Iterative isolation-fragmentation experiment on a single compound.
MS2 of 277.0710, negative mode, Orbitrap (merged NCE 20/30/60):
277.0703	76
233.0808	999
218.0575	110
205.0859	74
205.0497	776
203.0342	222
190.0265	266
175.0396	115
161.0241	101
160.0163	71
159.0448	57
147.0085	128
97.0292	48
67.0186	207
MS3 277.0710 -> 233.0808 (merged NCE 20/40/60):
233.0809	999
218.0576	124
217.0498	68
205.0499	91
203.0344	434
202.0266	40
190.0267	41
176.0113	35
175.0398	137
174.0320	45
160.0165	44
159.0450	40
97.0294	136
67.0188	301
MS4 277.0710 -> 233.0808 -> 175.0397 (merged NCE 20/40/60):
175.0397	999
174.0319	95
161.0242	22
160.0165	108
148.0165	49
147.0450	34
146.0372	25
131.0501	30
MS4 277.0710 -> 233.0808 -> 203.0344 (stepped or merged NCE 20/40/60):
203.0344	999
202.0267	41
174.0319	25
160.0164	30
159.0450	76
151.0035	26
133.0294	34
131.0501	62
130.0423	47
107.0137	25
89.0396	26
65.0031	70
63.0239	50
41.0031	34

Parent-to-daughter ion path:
C14H13O6- -(CO2)-> C13H13O4- -(C3H6O)-> C10H7O3-
C14H13O6- -(CO2)-> C13H13O4- -(C2H6)-> C11H7O4-
What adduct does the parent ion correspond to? [M-H]-
Identify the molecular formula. C14H14O6
Chemotaxonomic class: 1-benzopyrans
Putative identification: 3-(5,7-dimethoxy-4-oxochromen-2-yl)propanoic acid
Enter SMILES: COc1cc(OC)c2c(=O)cc(CCC(=O)O)oc2c1
